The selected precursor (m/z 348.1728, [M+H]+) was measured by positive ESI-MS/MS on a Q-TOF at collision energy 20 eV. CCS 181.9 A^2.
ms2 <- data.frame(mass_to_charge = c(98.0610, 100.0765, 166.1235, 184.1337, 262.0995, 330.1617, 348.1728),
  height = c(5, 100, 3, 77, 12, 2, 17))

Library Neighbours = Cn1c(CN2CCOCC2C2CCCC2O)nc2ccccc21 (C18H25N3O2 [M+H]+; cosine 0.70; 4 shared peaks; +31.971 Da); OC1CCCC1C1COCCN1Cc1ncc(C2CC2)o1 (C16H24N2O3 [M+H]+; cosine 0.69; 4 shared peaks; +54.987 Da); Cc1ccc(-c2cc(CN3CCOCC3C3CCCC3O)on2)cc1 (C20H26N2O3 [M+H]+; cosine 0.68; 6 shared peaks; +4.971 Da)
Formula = C18H22FN3O3
Fragments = 262.0995 C13H13FN3O2+, 184.1337 C10H18NO2+, 100.0765 C5H10NO+, 98.0610 C5H8NO+
Groups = alcohol, tertiary amine, benzene ring, morpholine, aryl fluoride
Smiles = OC1CCCC1C1COCCN1Cc1nc(-c2ccccc2F)no1
